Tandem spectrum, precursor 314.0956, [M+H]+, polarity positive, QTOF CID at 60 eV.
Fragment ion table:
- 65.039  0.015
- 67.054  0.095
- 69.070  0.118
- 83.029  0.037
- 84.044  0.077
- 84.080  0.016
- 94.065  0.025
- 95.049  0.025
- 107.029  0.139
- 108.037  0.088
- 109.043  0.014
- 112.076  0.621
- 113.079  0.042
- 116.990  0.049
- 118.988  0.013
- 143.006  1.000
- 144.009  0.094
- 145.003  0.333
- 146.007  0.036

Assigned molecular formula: C15H17ClFNO3. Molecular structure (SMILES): COC(=O)C1CCC(NC(=O)Cc2c(F)cccc2Cl)C1.
